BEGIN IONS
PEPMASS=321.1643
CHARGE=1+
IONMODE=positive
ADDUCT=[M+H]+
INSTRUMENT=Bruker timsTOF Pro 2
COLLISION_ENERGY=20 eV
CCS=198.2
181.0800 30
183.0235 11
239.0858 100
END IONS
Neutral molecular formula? C17H24N2O2S
Structure, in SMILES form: CC(C)(C)c1cc(NC(=O)COC2CCCCC2)c(C#N)s1
